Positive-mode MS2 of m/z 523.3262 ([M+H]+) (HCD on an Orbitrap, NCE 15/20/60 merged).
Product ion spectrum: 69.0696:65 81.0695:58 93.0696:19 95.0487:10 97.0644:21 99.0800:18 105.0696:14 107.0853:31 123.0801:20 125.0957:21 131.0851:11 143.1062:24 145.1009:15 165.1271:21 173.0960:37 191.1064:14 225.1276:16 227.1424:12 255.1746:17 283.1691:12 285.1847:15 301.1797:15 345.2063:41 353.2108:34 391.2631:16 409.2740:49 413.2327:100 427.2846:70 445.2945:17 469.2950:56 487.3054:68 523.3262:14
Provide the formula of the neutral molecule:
C29H46O8
Which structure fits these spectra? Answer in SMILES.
C12CCC3(C)C(C(C)(O)C(O)CCC(C)(C)O)CCC3(O)C1=CC(=O)C1CC(OC(C)=O)C(O)CC12C
Molecule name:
3-O-Acetyl-20-hydroxyecdysone
Which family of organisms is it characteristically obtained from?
Asteraceae
